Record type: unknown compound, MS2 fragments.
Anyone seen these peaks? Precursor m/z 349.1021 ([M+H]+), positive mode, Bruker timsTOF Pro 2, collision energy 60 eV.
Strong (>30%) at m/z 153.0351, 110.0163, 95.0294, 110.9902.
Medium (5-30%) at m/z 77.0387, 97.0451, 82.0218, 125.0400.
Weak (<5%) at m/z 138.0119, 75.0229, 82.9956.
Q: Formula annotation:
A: C17H17FN2O3S
Q: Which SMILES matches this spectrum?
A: c1(OC)ccc(C(=O)N2CCN(C(=O)c3cccs3)CC2)c(F)c1
